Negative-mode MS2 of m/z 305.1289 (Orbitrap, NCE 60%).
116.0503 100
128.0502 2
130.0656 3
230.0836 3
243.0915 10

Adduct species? [M-H]-. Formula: C19H18N2O2. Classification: Indoles and derivatives / Indoles. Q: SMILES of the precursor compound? OCC(O)C(c1c[nH]c2ccccc12)c1c[nH]c2ccccc12. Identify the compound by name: Fusarindole B.
